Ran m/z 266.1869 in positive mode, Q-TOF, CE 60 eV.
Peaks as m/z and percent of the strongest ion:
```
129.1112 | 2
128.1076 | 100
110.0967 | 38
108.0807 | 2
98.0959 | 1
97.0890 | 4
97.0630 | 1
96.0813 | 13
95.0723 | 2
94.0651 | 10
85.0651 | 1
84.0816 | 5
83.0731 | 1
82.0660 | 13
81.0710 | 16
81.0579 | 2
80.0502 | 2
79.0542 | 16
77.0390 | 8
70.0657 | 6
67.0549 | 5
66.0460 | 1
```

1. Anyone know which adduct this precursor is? [M+H]+
2. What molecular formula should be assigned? C14H23N3O2
3. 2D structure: OCC1CCCN(Cc2nc(C3CCCC3)no2)C1
